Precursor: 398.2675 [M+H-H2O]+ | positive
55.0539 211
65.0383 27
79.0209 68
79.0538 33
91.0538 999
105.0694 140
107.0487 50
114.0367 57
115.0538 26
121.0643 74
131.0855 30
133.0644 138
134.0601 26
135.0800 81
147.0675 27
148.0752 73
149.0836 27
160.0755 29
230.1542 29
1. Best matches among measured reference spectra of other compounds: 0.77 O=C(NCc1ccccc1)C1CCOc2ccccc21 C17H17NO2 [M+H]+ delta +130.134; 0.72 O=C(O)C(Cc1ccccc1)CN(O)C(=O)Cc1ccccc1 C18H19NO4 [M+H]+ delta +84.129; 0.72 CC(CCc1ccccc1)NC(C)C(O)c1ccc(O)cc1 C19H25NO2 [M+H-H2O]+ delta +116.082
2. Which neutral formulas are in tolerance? C15H39Cl2N9 (+0.6 ppm), C25H37NO4 (-3.5 ppm), C13H37N9O4S (+4.5 ppm); 18 CHNOPSFCl formulas within 5 ppm
3. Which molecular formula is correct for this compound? C25H37NO4
4. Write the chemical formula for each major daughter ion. 148.0752 C9H10NO+; 135.0800 C9H11O+; 133.0644 C9H9O+; 121.0643 C8H9O+; 107.0487 C7H7O+; 105.0694 C8H9+; 91.0538 C7H7+; 55.0539 C4H7+
5. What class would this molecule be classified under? Benzenoids > Benzene and substituted derivatives > Benzyl alcohols
6. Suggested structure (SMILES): OCc1cc(C(O)CNCCCCCCOCCCCc2ccccc2)ccc1O
7. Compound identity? salmeterol
8. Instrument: Orbitrap ID-X
9. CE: NCE 60
